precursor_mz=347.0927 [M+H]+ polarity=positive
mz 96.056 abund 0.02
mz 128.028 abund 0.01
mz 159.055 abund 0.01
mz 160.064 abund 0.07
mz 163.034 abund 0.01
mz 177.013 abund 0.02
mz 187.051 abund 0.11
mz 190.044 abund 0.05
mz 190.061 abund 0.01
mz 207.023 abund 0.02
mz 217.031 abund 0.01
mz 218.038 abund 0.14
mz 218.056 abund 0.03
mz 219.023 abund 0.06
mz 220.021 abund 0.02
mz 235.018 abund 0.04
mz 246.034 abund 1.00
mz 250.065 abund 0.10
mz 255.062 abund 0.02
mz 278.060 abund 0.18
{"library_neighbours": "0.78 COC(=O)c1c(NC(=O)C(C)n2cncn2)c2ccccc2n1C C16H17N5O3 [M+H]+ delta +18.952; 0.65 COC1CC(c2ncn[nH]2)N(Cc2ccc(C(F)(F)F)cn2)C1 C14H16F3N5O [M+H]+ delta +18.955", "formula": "C14H14N6O3S", "fragments": "278.060 C12H12N3O3S+, 250.065 C11H12N3O2S+, 246.034 C11H8N3O2S+, 219.023 C10H7N2O2S+, 218.038 C10H8N3OS+", "smiles": "COC(=O)c1cc(C)nc2nc(SCCn3cncn3)[nH]c(=O)c12", "instrument": "Bruker timsTOF Pro 2", "collision_energy": "40 eV", "ccs": "174.7"}
